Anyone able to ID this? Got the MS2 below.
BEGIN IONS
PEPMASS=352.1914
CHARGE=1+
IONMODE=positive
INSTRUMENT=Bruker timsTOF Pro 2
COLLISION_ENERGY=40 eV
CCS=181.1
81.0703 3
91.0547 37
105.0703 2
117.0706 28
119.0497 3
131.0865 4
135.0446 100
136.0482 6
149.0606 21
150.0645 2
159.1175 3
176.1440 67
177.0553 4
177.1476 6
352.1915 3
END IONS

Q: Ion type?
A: [M+H]+
Q: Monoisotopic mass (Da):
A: 351.1834
Q: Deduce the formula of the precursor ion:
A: C22H26NO3+
Q: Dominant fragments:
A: 176.1440 C12H18N+; 149.0606 C9H9O2+; 135.0446 C8H7O2+; 117.0706 C9H9+; 91.0547 C7H7+
Q: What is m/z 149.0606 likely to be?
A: C9H9O2+
Q: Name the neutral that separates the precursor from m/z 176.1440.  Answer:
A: C10H8O3
Q: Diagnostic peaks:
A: 91.0547 = benzyl/tropylium
Q: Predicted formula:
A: C22H25NO3
Q: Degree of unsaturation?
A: 11
Q: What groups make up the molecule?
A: amide; benzene ring; pyrrolidine
Q: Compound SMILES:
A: O=C(CCc1cccc2c1OCO2)N1CCCC1CCc1ccccc1
